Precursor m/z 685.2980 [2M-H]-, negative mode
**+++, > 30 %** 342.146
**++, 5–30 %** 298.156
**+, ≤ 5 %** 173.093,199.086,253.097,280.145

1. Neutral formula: C18H21N3O4
2. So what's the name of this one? 2-{[(4R)-4-hydroxy-1-(5-phenyl-1H-pyrrole-2-carbonyl)pyrrolidin-3-yl](methyl)amino}acetic acid
3. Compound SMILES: CN(CC(=O)O)C1CN(C(=O)c2ccc(-c3ccccc3)[nH]2)CC1O
4. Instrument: Bruker timsTOF Pro 2
5. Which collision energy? stepped 20/40/60 eV
6. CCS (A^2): 252.1
